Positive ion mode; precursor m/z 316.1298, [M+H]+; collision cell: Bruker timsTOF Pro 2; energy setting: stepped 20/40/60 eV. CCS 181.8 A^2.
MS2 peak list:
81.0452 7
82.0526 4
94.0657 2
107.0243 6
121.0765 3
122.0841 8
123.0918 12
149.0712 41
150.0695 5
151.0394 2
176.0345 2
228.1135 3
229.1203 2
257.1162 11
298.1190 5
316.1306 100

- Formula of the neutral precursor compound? C16H17N3O4
- What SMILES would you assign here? COc1cc(NC(=O)c2cnc3n2CCCC3)ccc1C(=O)O
